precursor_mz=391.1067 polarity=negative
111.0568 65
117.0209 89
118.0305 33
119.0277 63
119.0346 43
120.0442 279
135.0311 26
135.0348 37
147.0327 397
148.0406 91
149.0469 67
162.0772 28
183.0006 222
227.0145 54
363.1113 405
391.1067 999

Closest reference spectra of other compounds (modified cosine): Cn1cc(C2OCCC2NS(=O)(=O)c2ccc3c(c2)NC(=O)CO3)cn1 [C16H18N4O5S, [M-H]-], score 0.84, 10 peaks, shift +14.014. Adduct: [M-H]-. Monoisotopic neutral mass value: 392.1154. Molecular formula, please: C17H20N4O5S. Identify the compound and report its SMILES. c1cc(S(=O)(=O)NC2CCCOC2c2cnn(C)c2)cc2c1OCC(=O)N2. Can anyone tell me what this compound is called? N-[(2R,3S)-2-(1-methyl-1H-pyrazol-4-yl)oxan-3-yl]-3-oxo-3,4-dihydro-2H-1,4-benzoxazine-6-sulfonamide. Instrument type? Bruker timsTOF Pro 2. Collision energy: 40 eV. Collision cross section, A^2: 191.4.
